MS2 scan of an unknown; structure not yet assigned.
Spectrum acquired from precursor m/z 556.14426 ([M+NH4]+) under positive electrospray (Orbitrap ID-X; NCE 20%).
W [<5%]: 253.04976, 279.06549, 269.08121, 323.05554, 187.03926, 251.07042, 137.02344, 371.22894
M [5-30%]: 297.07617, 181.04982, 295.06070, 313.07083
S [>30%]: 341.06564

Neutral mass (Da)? 538.1111. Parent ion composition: C27H26NO12+. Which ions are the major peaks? 341.06564 C18H13O7+, 313.07083 C17H13O6+, 297.07617 C17H13O5+, 295.06070 C17H11O5+, 181.04982 C9H9O4+. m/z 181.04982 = C9H9O4+. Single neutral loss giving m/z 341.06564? C9H13NO5. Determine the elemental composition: C27H22O12. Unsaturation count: 17. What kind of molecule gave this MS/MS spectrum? Phenylpropanoids and polyketides / 2-arylbenzofuran flavonoids. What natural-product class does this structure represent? Shikimates and Phenylpropanoids; Lignans; Neolignans. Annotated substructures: carboxylic acid, ester, phenol, benzene ring. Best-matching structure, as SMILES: Oc1ccc(C=CC(=O)OC(Cc2ccc(O)c(O)c2)C(=O)O)c2c1OC(c1ccc(O)c(O)c1)C2C(=O)O. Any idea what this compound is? Lithospermic acid. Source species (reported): Salvia miltiorrhiza, Lithospermum erythrorhizon, Salvia chinensis and others.
